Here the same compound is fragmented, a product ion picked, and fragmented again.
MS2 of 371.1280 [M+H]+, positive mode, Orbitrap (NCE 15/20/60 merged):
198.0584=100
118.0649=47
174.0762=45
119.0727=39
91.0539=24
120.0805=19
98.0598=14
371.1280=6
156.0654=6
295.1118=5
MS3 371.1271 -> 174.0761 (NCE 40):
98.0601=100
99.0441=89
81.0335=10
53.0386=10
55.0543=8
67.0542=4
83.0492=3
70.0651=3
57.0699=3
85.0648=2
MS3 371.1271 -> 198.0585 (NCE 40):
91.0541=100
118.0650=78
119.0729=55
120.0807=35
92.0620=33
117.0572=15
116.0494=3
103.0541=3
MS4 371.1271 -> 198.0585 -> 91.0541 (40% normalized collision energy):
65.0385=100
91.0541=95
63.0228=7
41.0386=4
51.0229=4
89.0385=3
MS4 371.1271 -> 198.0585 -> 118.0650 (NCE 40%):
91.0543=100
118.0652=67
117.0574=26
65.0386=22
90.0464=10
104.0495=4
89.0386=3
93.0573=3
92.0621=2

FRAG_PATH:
C16H23N2O6S+ -(C9H11NO2S)-> C7H12NO4+
C16H23N2O6S+ -(C7H11NO4)-> C9H12NO2S+ -(CH4O2S)-> C8H8N+
1. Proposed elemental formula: C16H22N2O6S
2. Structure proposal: CC(NC(=O)C1(C(=O)O)CCOCC1)c1cccc(NS(C)(=O)=O)c1
3. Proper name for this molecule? 4-{[1-(3-methanesulfonamidophenyl)ethyl]carbamoyl}oxane-4-carboxylic acid
